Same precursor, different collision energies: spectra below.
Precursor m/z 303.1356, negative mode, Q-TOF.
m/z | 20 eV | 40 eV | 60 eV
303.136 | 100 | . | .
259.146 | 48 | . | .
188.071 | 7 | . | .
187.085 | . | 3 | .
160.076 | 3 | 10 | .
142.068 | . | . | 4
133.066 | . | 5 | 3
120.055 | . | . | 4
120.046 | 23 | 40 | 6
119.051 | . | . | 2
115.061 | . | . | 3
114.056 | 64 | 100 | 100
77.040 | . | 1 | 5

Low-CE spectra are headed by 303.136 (C16H19N2O4-); high-CE spectra are headed by 114.056 (C5H8NO2-).
- The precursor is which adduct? [M-H]-
- Identify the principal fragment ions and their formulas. 259.146 C15H19N2O2-; 160.076 C10H10NO-; 120.046 C7H6NO-; 114.056 C5H8NO2-
- Which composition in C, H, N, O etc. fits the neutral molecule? C16H20N2O4
- Which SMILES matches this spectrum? O=C(CCCNC(=O)c1ccccc1)NC(C(=O)O)C1CC1
- Proper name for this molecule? 2-cyclopropyl-2-[4-(phenylformamido)butanamido]acetic acid
